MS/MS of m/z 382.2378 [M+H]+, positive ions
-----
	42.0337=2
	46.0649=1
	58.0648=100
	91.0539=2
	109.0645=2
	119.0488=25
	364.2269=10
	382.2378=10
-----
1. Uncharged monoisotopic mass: 381.2304
2. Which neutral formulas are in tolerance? C24H31NO3 (+0.3 ppm), C16H33ClFN5O2 (-0.4 ppm), C14H29F2N7O3 (+1.4 ppm), C17H31N7OS (-1.5 ppm), C14H32FN7O2S (-4.5 ppm); 17 CHNOPSFCl formulas within 5 ppm
3. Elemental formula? C24H31NO3
4. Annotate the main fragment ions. 364.2269 C24H30NO2+, 119.0488 C8H7O+, 58.0648 C3H8N+
5. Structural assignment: Cc1ccc(C(=O)Oc2ccc(C(CN(C)C)C3(O)CCCCC3)cc2)cc1
6. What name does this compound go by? Ansofaxine
7. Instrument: Orbitrap ID-X
8. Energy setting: NCE 20/30/60 merged
